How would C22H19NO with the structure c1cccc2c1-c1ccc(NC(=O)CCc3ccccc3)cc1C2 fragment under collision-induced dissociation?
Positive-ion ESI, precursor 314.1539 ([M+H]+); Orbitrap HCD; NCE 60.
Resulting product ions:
- intense [> 30 %]: 91.054, 105.069, 165.070, 182.096
- moderate [5–30 %]: 167.073, 179.085, 180.080, 181.088
